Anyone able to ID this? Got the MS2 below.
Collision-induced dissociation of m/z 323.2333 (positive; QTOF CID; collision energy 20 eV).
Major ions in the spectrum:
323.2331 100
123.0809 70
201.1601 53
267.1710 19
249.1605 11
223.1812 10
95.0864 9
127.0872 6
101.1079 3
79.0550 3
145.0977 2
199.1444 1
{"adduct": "[M+H]+", "neutral_mass": "322.2256", "precursor_ion": "C18H31N2O3+", "fragments": "267.1710 C14H23N2O3+, 249.1605 C14H21N2O2+, 223.1812 C13H23N2O+, 201.1601 C10H21N2O2+, 127.0872 C6H11N2O+, 123.0809 C8H11O+, 101.1079 C5H13N2+, 95.0864 C7H11+", "neutral_losses": "C4H8 (butene) to 267.1710", "formula": "C18H30N2O3", "rdbe": "5", "groups": "amide, carbamate", "name": "2-methylpropyl 4-{bicyclo[4.1.0]heptane-7-carbonyl}-1,4-diazepane-1-carboxylate", "smiles": "CC(C)COC(=O)N1CCCN(C(=O)C2C3CCCCC32)CC1"}
